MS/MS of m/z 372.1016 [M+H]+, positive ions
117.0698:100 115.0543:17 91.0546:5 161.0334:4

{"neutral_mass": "371.0940", "formula": "C18H17N3O4S", "precursor_ion": "C18H18N3O4S+", "fragments": "161.0334 C8H5N2O2+; 117.0698 C9H9+; 115.0543 C9H7+; 91.0546 C7H7+", "diagnostic_ions": "91.0546 = benzyl/tropylium", "groups": "sulfonamide; benzene ring; pyrimidine", "smiles": "CN(C1Cc2ccccc2C1)S(=O)(=O)c1ccc2[nH]c(=O)[nH]c(=O)c2c1", "instrument": "Bruker timsTOF Pro 2", "collision_energy": "40 eV", "ccs": "186.6"}
